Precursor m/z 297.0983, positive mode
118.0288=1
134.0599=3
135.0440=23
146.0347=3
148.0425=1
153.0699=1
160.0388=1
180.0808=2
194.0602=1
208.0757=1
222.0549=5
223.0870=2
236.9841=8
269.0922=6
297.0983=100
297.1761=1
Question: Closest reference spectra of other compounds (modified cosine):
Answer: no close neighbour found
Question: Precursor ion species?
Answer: [M+H]+
Question: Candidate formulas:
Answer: C15H12N4O3 (+0.3 ppm), C7H14ClFN8O2 (-0.7 ppm), C8H17F4N2O3P (-0.9 ppm), C11H17FO8 (+0.9 ppm), C15H20O2S2 (+1.9 ppm); 21 CHNOPSFCl formulas within 5 ppm
Question: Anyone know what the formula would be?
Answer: C15H12N4O3
Question: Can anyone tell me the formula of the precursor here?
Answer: C15H13N4O3+
Question: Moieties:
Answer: carboxylic acid, amide, benzene ring
Question: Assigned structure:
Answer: O=C(O)c1cccc(CNC(=O)c2ccc3n[nH]nc3c2)c1
Question: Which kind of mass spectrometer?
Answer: Orbitrap ID-X
Question: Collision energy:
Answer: NCE 20
